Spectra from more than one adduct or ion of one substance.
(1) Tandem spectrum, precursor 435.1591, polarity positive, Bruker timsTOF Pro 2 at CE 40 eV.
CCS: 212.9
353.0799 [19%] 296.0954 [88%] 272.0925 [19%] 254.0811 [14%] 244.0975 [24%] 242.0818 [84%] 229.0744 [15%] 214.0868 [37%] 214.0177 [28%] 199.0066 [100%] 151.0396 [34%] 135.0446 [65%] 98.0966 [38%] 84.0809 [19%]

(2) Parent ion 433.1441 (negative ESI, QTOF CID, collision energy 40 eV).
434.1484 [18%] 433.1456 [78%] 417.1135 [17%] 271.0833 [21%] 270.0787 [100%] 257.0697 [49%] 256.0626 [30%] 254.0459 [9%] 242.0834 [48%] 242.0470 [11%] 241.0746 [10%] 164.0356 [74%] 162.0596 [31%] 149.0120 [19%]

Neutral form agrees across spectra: 434.1518 from 435.1591 as [M+H]+; 434.1514 from 433.1441 as [M-H]-.
Identify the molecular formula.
C21H26N2O6S
Give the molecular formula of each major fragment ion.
from the [M+H]+ precursor, 296.0954 C14H18NO4S+, 242.0818 C14H12NO3+, 199.0066 C8H7O4S+, 135.0446 C8H7O2+, 98.0966 C6H12N+
What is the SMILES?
COc1cc(O)cc(NC(=O)c2ccc(OC)c(S(=O)(=O)N3CCCCC3C)c2)c1
Compound:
N-(3-hydroxy-5-methoxyphenyl)-4-methoxy-3-[(2-methylpiperidin-1-yl)sulfonyl]benzamide
